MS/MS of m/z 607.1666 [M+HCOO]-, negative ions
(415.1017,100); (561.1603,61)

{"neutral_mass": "562.1686", "formula": "C27H30O13", "neutral_losses": "CH2O2 (formic acid from the adduct) to 561.1603", "class": "Phenylpropanoids and polyketides > Isoflavonoids > Isoflavonoid O-glycosides", "smiles": "c12cc(OC3OC(C)C(O)C(O)C3O)cc(O)c1c(=O)c(-c1ccc(OC3OC(C)C(O)C(O)C3O)cc1)co2", "reported_from": "Kitasatospora kifunensis", "instrument": "Orbitrap ID-X", "collision_energy": "15% (normalized)"}
